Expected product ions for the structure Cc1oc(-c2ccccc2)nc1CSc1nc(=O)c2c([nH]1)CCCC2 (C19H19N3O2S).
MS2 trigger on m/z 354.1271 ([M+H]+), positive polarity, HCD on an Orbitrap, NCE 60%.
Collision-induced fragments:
43.0176 (0.11)
69.0331 (0.08)
104.0491 (1.00)
172.0756 (0.52) = C11H10NO+
